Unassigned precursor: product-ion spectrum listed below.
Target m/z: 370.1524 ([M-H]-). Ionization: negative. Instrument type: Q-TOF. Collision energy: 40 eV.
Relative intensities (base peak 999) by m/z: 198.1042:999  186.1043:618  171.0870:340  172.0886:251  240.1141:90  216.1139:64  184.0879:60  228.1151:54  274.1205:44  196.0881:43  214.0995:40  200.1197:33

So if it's [M-H]-, the molecule itself is 370.1524 + 1.0073 = 371.1597 Da.
Mass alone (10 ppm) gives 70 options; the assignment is C18H21N5O4, error +0.9 ppm, RDBE 11.
Formulas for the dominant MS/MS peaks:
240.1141 C14H14N3O-, loss of C4H6N2O3
228.1151 C13H14N3O-, loss of C5H6N2O3
216.1139 C12H14N3O-, loss of C6H6N2O3
198.1042 C12H12N3-, loss of C6H8N2O4
186.1043 C11H12N3-, loss of C7H8N2O4
184.0879 C11H10N3-, loss of C7H10N2O4
172.0886 C10H10N3-, loss of C8H10N2O4
ID: Cc1noc(COCC(=O)Nc2cc(-c3ccccc3C)nn2CCO)n1  FORMULA: C18H21N5O4
